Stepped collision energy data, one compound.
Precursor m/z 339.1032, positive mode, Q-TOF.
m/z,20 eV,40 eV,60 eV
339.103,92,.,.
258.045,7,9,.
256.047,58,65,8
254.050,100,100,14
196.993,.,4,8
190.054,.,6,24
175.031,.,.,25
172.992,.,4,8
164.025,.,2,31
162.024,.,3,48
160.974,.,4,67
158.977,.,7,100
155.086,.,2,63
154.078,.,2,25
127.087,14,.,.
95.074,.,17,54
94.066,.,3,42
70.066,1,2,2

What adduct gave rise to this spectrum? [M+H]+
Give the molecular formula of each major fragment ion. 254.050 C13H14Cl2N+; 190.054 C12H11Cl+; 175.031 C11H8Cl+; 162.024 C10H7Cl+; 155.086 C12H11+; 154.078 C12H10+; 127.087 C6H11N2O+; 95.074 C6H9N+
Molecular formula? C17H20Cl2N2O
Structure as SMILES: C=CCNC(=O)CN1CCC(=Cc2cc(Cl)ccc2Cl)CC1
